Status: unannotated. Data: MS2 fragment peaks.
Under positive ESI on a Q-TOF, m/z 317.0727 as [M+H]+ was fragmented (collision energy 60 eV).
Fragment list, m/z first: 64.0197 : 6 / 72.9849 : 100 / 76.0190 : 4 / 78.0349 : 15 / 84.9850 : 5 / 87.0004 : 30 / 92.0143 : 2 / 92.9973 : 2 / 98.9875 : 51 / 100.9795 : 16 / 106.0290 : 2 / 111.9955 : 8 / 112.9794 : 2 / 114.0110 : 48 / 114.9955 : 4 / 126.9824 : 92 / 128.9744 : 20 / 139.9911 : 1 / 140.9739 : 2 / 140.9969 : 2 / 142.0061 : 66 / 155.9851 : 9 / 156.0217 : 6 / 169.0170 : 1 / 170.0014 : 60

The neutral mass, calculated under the [M+H]+ assumption, is 317.0727 - 1.0073 = 316.0654 Da.
Searched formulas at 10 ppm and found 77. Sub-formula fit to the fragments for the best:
C11H11ClF2N6O +1.0 ppm, 100%
C13H17ClN2O3S +1.8 ppm, 100%
C11H16N4O3S2 -3.0 ppm, 100%
In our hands C13H17ClN2O3S and C11H16N4O3S2 covered the product ions equally; we went with C13H17ClN2O3S (+1.8 ppm, RDBE 6).
Here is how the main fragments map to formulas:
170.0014 C7H5ClNO2+, loss of C6H13NOS
142.0061 C6H5ClNO+, loss of C7H13NO2S
126.9824 C5H2ClNO+, loss of C8H16NO2S
114.0110 C5H5ClN+, loss of C8H13NO3S
98.9875 C4H2ClN+, loss of C9H16NO3S
Give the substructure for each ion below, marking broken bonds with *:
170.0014 *C(=O)c1cnc(OC)c(Cl)c1
142.0061 *c1cnc(OC)c(Cl)c1
126.9824 *Oc1ncc(*)cc1Cl
114.0110 *c1cnc(*)c(Cl)c1
Our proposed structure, COc1ncc(C(=O)N2CC(C)S(=O)C(C)C2)cc1Cl, matches the formula C13H17ClN2O3S.
Stereochemistry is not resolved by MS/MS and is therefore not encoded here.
